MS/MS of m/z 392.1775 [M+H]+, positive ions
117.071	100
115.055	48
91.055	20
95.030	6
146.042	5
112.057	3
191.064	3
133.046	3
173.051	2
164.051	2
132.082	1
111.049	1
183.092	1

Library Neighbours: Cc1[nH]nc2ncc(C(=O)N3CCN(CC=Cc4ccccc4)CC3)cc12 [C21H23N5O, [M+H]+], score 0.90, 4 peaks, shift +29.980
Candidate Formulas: C23H22FN3O2 (+1.6 ppm), C18H23ClFN7 (+3.8 ppm), C14H25F4N3O5 (-7.2 ppm), C20H23F6N (-8.3 ppm), C19H18FN9 (+8.4 ppm); 100 CHNOPSFCl formulas within 10 ppm
Formula: C23H22FN3O2
Fragments: 191.064 C10H8FN2O+, 95.030 C6H4F+, 91.055 C7H7+
Smiles: CCCN(C(=O)c1ccc(=O)n(-c2ccc(F)cc2)n1)C1CCc2ccccc21
Instrument: Bruker timsTOF Pro 2
Collision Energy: 60 eV
Ccs: 189.6
